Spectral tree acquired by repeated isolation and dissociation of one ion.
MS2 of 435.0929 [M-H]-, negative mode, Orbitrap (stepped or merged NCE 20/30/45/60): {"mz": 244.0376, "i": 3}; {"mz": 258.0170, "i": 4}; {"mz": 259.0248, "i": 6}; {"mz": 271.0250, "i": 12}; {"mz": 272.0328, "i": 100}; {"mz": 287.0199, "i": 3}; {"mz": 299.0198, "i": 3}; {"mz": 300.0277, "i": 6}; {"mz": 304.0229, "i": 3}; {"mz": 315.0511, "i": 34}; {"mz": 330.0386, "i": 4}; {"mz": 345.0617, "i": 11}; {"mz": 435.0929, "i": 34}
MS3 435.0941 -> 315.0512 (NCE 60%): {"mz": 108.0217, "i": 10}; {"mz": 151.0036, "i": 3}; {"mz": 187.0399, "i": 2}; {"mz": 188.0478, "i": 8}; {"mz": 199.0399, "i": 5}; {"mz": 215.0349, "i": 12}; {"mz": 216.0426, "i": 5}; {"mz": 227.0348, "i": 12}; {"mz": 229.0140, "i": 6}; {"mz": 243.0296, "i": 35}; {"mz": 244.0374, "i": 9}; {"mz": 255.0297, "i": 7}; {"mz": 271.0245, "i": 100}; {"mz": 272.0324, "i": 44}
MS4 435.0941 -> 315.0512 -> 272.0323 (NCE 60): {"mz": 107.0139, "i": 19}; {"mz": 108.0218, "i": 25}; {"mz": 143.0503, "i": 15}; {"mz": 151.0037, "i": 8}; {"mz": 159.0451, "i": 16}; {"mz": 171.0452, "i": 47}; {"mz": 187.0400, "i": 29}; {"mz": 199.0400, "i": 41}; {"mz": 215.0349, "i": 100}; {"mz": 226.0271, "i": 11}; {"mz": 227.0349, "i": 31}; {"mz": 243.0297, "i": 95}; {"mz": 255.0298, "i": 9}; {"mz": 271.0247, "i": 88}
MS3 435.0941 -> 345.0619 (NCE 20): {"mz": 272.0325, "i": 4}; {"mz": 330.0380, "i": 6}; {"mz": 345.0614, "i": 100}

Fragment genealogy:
C20H19O11- -(C4H8O4)-> C16H11O7- -(C2H3O)-> C14H8O6-
C20H19O11- -(C3H6O3)-> C17H13O8-
Formula: C20H20O11
Class: Organoheterocyclic compounds / Benzopyrans
Np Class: Shikimates and Phenylpropanoids; Xanthones
Name: 7-O-Methylmangiferin
Smiles: COc1cc2c(=O)c3c(O)c(C4OC(CO)C(O)C(O)C4O)c(O)cc3oc2cc1O
Main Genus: Polygala
